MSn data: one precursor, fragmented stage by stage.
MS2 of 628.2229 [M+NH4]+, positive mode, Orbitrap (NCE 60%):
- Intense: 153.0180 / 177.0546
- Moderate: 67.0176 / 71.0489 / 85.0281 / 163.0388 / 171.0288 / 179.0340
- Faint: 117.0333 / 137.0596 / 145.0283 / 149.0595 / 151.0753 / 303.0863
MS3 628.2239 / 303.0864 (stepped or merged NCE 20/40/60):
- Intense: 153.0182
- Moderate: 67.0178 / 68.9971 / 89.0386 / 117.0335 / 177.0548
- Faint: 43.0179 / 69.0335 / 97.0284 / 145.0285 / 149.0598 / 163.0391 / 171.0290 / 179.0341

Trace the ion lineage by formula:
C28H38NO15+, minus C12H23NO9 gives C16H15O6+
Question: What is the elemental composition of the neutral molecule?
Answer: C28H34O15
Question: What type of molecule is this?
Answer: Flavonoids / Flavonoid glycosides
Question: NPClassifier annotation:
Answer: Shikimates and Phenylpropanoids; Flavonoids
Question: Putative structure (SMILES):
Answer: COc1ccc(C2CC(=O)c3c(O)cc(OC4OC(COC5OC(C)C(O)C(O)C5O)C(O)C(O)C4O)cc3O2)cc1O
Question: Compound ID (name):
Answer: hesperidin
Question: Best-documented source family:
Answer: Rutaceae
